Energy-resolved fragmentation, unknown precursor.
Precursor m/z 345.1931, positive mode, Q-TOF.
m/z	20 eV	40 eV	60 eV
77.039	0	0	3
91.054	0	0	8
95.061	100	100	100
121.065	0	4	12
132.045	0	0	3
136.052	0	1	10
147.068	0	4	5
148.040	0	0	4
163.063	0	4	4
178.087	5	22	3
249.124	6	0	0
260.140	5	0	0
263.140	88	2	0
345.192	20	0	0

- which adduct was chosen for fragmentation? [M+H]+
- Top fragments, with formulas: 263.140 C14H19N2O3+; 178.087 C10H12NO2+; 121.065 C8H9O+; 95.061 C5H7N2+
- Which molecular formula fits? C18H24N4O3
- Top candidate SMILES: COc1cc(OC)cc(N2CCC(N(C)Cc3cnn(C)c3)C2=O)c1
